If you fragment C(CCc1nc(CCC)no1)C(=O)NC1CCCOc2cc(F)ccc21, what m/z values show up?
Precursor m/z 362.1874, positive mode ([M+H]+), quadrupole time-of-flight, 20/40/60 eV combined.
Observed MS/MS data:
109.046:26[C7H6F+] 117.071:2 125.041:16[C7H6FO+] 137.077:10[C9H10F+] 150.049:3 165.072:100[C10H10FO+] 181.098:5 198.125:6 362.189:2[C19H25FN3O3+]
